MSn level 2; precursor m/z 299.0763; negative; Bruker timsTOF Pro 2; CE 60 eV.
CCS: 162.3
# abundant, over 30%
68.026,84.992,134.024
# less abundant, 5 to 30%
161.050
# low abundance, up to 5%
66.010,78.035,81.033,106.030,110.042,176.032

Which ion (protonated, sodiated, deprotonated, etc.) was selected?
[M-H]-
Candidate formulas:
C12H11F3N4O2 (+0.6 ppm), C13H15F2N2O2P (-1.1 ppm), C11H22Cl2N2OS (+2.0 ppm), C11H18F2O5S (-2.4 ppm), C7H14F2N6O3S (+6.5 ppm); 50 CHNOPSFCl formulas within 10 ppm
Elemental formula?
C12H11F3N4O2
Which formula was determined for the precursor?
C12H10F3N4O2-
How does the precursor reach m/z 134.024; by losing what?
C5H6F3N3
Functional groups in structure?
amide; benzene ring; trifluoromethyl
Propose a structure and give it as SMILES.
CC(C(=O)Nc1ccc(OC(F)(F)F)cc1)n1cncn1
Name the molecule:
2-(1H-1,2,4-triazol-1-yl)-N-[4-(trifluoromethoxy)phenyl]propanamide
